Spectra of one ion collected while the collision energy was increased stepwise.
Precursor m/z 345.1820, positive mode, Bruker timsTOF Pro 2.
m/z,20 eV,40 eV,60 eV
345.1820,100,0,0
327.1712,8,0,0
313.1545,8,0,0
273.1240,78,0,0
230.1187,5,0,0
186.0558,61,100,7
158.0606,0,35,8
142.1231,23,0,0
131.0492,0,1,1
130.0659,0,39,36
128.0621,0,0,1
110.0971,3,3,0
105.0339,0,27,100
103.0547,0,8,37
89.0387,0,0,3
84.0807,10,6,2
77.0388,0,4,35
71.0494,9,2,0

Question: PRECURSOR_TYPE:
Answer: [M+H]+
Question: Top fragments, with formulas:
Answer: 273.1240 C15H17N2O3+, 186.0558 C11H8NO2+, 158.0606 C10H8NO+, 142.1231 C8H16NO+, 130.0659 C9H8N+, 77.0388 C6H5+
Question: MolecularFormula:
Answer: C19H24N2O4
Question: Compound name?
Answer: 6-(methoxymethyl)-2,2-dimethyl-4-(2-methyl-5-phenyl-1,3-oxazole-4-carbonyl)morpholine
Question: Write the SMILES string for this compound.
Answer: COCC1CN(C(=O)c2nc(C)oc2-c2ccccc2)CC(C)(C)O1
